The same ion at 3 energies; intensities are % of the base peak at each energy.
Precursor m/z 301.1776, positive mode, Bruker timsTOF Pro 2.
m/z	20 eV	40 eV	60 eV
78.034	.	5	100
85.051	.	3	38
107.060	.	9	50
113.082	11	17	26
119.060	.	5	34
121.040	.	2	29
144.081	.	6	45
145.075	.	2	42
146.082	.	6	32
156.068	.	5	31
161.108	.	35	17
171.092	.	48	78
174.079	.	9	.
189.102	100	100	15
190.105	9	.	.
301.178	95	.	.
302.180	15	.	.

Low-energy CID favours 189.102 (C11H13N2O+), whereas high-energy CID favours 78.034 (C5H4N+).
Which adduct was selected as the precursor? [M+H]+
Fragmentation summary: 189.102 C11H13N2O+, 171.092 C11H11N2+, 161.108 C10H13N2+, 156.068 C10H8N2+, 146.082 C9H10N2+, 145.075 C9H9N2+, 144.081 C10H10N+, 119.060 C7H7N2+
Which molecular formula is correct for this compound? C15H20N6O
Give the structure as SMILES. n1ccccc1N1CC(C)C(C(=O)Nc2nncn2CC)C1
